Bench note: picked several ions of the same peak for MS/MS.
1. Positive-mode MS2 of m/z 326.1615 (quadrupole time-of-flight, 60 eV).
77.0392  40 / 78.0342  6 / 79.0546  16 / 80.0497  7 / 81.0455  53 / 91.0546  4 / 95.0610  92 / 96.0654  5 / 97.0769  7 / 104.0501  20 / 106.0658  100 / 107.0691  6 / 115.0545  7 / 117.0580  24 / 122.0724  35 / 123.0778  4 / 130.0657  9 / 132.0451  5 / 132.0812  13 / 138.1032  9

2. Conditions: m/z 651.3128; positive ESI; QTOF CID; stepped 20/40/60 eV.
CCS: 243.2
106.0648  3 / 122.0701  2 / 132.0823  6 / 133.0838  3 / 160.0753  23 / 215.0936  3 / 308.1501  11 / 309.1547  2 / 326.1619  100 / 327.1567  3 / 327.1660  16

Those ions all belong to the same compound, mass 325.1542 from 326.1615 as [M+H]+, 325.1528 from 651.3128 as [2M+H]+.
What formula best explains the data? C17H19N5O2. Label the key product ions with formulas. from the [M+H]+ precursor, 122.0724 C6H8N3+; 106.0658 C7H8N+; 95.0610 C5H7N2+; 81.0455 C4H5N2+; 77.0392 C6H5+. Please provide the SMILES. CNc1nc(C)cc(C(=O)NC2CCN(c3ccccc3)C2=O)n1.
